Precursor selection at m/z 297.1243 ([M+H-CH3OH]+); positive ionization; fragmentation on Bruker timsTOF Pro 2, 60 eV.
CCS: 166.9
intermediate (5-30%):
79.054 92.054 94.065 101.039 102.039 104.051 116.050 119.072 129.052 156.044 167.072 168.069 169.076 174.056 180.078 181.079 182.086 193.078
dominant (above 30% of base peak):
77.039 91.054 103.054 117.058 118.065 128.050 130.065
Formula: C18H20N2O4
Smiles: CCc1cccc(C(=O)OC)c1NC(=O)c1noc2c1CCCC2
Name: methyl 3-ethyl-2-(4,5,6,7-tetrahydro-1,2-benzoxazole-3-amido)benzoate
